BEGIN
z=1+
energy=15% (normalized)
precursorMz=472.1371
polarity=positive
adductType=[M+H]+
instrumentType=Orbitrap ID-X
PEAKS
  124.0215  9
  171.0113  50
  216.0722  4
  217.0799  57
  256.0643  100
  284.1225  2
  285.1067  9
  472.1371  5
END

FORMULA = C23H25N3O4S2
SMILES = COc1ccc(S(=O)(=O)NCCCC(=O)Nc2ccc(Sc3ccc(N)cc3)cc2)cc1
NAME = BI-6C9
